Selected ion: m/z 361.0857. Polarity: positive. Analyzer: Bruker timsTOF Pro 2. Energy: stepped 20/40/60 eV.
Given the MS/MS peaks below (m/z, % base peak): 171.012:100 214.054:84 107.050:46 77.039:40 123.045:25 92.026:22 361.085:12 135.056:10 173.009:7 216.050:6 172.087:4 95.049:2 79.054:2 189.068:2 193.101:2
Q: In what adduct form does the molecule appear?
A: [M+H-CH3OH]+
Q: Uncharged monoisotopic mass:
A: 392.1042
Q: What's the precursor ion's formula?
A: C17H17N2O5S+
Q: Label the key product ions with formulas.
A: 214.054 C9H12NO3S+; 171.012 C7H7O3S+; 107.050 C7H7O+
Q: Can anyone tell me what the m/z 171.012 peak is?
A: C7H7O3S+
Q: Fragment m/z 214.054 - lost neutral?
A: C8H5NO2
Q: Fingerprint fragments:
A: 77.039 = phenyl
Q: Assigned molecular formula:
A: C18H20N2O6S
Q: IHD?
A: 10
Q: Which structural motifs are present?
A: ester; amide; methoxy; sulfonamide; benzene ring
Q: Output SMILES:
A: COC(=O)c1ccccc1NC(=O)CN(C)S(=O)(=O)c1ccc(OC)cc1
